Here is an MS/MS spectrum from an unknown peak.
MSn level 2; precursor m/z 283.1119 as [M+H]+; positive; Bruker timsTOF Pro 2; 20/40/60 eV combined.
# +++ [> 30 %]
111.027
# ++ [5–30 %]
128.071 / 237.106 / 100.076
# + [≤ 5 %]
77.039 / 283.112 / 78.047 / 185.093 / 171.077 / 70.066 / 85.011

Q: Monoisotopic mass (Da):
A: 282.1038
Q: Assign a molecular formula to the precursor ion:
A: C13H19N2O3S+
Q: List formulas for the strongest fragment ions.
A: 237.106 C12H17N2OS+, 128.071 C6H10NO2+, 111.027 C6H7S+, 100.076 C5H10NO+
Q: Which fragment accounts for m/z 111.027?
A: C6H7S+
Q: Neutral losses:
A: CH2O2 (formic acid (or H2O + CO)) to 237.106
Q: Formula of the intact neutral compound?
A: C13H18N2O3S
Q: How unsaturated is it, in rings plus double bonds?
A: 6
Q: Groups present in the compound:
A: carboxylic acid, amide, tertiary amine, pyrrolidine, thiophene
Q: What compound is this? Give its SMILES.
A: Cc1ccsc1CNC(=O)CN1CCCC1C(=O)O
